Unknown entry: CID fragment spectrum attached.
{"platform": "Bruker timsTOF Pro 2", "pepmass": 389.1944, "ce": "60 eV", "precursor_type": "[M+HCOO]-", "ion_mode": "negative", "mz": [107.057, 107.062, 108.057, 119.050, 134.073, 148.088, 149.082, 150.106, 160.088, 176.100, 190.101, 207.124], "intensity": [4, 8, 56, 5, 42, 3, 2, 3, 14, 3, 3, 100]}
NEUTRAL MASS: 344.1961
PRECURSOR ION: C18H25N6O4-
FRAGMENTS: 207.124 C10H15N4O-; 160.088 C9H10N3-; 134.073 C7H8N3-; 108.057 C5H6N3-; 107.062 C6H7N2-
FORMULA: C17H24N6O2
RDBE: 9
SMILES: Cc1nccc(NC2COCCC2NC(=O)Cc2cn(C)nc2C)n1
